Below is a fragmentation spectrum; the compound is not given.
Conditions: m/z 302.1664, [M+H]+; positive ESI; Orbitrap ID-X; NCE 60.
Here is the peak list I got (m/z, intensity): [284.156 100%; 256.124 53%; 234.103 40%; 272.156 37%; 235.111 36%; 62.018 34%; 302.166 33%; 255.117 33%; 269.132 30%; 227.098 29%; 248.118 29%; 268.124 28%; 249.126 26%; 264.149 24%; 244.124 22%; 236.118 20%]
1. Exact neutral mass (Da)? 301.1590
2. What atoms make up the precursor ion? C17H21FN3O+
3. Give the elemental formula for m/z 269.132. C16H16FN3+
4. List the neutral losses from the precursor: H2O (water) to 284.156; CH2O (formaldehyde) to 272.156
5. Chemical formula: C17H20FN3O
6. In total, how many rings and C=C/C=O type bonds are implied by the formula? 9
7. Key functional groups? aniline nitrogen; benzene ring; pyrimidine; aryl fluoride
8. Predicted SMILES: Cc1ccc(C)c(Nc2ncnc(C3CCOCC3)c2F)c1
